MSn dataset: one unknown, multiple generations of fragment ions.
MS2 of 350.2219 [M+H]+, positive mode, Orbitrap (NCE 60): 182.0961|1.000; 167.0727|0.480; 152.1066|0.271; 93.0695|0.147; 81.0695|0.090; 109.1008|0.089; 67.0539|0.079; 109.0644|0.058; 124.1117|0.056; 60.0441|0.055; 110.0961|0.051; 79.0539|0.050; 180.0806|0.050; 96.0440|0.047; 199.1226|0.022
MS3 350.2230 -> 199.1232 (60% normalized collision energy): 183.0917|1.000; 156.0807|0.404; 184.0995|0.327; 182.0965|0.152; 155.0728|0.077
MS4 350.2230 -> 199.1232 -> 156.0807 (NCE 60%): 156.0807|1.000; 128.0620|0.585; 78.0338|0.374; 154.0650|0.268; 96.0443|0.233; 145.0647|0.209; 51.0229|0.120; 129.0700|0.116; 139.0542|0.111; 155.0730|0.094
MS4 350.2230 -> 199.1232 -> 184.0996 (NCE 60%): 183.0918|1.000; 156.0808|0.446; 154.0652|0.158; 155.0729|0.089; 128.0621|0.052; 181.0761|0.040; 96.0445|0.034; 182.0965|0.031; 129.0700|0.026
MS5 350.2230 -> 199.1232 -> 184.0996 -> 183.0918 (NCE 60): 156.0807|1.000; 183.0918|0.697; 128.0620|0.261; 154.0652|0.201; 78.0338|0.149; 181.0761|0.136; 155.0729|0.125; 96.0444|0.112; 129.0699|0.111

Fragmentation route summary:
C22H28N3O+ -(C9H13NO)-> C13H15N2+ -(C2H5N)-> C11H10N+
C22H28N3O+ -(C9H13NO)-> C13H15N2+ -(CH3)-> C12H12N2+ -(H)-> C12H11N2+
FORMULA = C22H27N3O
SMILES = CC(NC(=O)CC1CC2CCC(C1)N2)c1ccc(-c2ccncc2)cc1
